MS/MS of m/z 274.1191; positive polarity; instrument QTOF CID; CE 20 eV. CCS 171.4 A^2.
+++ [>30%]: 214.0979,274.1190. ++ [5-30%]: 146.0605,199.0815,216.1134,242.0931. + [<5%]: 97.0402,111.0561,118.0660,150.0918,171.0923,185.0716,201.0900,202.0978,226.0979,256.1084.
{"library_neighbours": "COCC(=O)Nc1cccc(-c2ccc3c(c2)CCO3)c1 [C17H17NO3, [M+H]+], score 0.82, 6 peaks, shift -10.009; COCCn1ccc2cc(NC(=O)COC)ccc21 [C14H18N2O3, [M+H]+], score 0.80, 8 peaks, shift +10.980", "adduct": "[M+H]+", "neutral_mass": "273.1113", "formula": "C14H15N3O3", "precursor_ion": "C14H16N3O3+", "fragments": "242.0931 C13H12N3O2+, 216.1134 C12H14N3O+, 214.0979 C12H12N3O+, 202.0978 C11H12N3O+, 146.0605 C9H8NO+", "smiles": "Cc1cc(Oc2ncccn2)ccc1NC(=O)COC"}
